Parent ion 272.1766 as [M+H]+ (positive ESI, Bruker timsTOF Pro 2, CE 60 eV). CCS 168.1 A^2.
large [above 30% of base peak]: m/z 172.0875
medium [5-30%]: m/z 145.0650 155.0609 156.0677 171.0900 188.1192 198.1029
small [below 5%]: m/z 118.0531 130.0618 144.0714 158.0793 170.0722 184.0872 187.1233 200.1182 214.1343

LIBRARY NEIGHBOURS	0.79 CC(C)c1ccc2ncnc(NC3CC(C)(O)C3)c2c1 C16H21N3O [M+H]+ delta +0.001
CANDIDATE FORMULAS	C14H26NO2P (-2.9 ppm), C16H21N3O (+3.2 ppm), C15H26ClNO (-3.6 ppm), C10H23F2N3O3 (-5.3 ppm); 9 CHNOPSFCl formulas within 10 ppm
FORMULA	C16H21N3O
GROUPS	alcohol, benzene ring, pyrimidine
SMILES	CC(C)c1ccc2ncnc(NC3CC(CO)C3)c2c1
NAME	(3-{[6-(propan-2-yl)quinazolin-4-yl]amino}cyclobutyl)methanol
